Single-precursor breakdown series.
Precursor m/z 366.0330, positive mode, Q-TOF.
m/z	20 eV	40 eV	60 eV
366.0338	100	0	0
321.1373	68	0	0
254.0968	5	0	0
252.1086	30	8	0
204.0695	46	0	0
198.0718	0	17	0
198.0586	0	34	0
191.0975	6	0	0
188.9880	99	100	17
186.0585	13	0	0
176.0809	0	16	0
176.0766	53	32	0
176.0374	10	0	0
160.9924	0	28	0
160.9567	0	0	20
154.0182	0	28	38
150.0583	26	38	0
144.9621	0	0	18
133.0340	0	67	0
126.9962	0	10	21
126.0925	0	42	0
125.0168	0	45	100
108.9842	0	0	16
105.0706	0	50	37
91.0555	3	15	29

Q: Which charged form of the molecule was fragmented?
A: [M+H]+
Q: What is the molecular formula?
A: C14H17Cl2NO4S
Q: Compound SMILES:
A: Clc1cc(Cl)ccc1OC(C)C(=O)NC1CCS(=O)(=O)CC1
